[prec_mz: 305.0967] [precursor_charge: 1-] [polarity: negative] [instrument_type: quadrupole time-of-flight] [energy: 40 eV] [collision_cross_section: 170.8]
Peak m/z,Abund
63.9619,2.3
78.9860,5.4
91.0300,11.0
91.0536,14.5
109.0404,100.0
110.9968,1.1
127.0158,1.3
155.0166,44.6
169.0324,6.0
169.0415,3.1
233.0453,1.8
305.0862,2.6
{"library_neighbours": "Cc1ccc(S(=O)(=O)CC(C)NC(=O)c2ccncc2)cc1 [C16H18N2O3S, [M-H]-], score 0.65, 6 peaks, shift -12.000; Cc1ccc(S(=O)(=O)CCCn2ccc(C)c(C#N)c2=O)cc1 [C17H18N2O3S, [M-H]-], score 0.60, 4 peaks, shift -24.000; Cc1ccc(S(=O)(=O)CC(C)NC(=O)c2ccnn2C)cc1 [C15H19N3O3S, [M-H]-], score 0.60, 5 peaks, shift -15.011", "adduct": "[M-H]-", "neutral_mass": "306.1038", "formula": "C15H18N2O3S", "precursor_ion": "C15H17N2O3S-", "smiles": "Cc1ccc(S(=O)(=O)CC(C)NC(=O)c2ccc[nH]2)cc1"}
